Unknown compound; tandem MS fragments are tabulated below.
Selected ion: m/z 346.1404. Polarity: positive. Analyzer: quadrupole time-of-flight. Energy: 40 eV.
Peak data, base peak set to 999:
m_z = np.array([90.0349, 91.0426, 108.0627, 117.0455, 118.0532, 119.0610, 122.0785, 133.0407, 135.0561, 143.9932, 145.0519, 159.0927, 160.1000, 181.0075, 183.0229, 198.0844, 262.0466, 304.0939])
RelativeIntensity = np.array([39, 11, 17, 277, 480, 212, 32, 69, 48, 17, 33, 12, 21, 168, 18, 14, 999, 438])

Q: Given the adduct [M+H]+, what is the neutral mass? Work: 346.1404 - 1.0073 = 345.1331 Da.
Taking C15H21F2N3O2S from the 64 candidates at 10 ppm (+2.5 ppm error, RDBE 6).
Main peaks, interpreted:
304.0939 C12H16F2N3O2S+, loss of propene (C3H6)
262.0466 C9H10F2N3O2S+, loss of C6H12
181.0075 C7H5N2O2S+, loss of C8H17F2N
122.0785 C5H10F2N+, loss of C10H12N2O2S
Portions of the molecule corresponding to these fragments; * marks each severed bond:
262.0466 *N(CC(F)F)S(=O)(=O)c1ccc2c(cnn2*)c1
181.0075 *n1ncc2cc(S(*)(=O)=O)ccc21
122.0785 *N(CC(F)F)C(C)C
Assigned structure C(F)(F)CN(C(C)C)S(=O)(=O)c1ccc2c(cnn2C(C)C)c1; molecular formula C15H21F2N3O2S.
